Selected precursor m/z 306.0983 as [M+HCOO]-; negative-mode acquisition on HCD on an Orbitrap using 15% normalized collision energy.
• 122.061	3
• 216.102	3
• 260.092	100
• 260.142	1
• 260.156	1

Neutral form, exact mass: 261.1001
Candidate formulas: C14H15NO4 (0.0 ppm), C6H17ClFN5O3 (-1.1 ppm), C9H16ClN5O2 (+3.2 ppm), C11H16FNO5 (-4.4 ppm), C9H15F4NO3 (+4.9 ppm); 10 CHNOPSFCl formulas within 5 ppm
What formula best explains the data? C14H15NO4
What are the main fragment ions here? 260.092 C14H14NO4-, 216.102 C13H14NO2-, 122.061 C7H8NO-
Name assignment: 4-(cyclopent-3-ene-1-amido)-2-methoxybenzoic acid
Structure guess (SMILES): COc1cc(NC(=O)C2CC=CC2)ccc1C(=O)O
